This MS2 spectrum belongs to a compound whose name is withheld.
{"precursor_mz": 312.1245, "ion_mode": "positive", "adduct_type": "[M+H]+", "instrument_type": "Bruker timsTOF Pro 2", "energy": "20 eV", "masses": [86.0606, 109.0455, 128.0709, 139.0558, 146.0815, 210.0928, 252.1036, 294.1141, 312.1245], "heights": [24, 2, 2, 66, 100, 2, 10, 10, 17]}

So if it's [M+H]+, the molecule itself is 312.1245 - 1.0073 = 311.1172 Da.
40 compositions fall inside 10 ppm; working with C15H18FNO5 (+1.0 ppm; RDBE 7).
Fragments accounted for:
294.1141 C15H17FNO4+, loss of water (H2O)
252.1036 C13H15FNO3+, loss of acetic acid (C2H4O2)
146.0815 C6H12NO3+, loss of C9H7FO2
139.0558 C8H8FO+, loss of C7H11NO4
86.0606 C4H8NO+, loss of C11H11FO4
Which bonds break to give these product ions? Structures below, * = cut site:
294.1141 *C(=O)CC1COCCN1C(=O)Cc1cc(F)ccc1OC
252.1036 *C1COCCN1C(=O)Cc1cc(F)ccc1OC
146.0815 *N1CCOCC1CC(=O)O
139.0558 *Cc1cc(F)ccc1OC
Answer: 2-{4-[2-(5-fluoro-2-methoxyphenyl)acetyl]morpholin-3-yl}acetic acid; C15H18FNO5; C(=O)(Cc1cc(F)ccc1OC)N1CCOCC1CC(=O)O
Configuration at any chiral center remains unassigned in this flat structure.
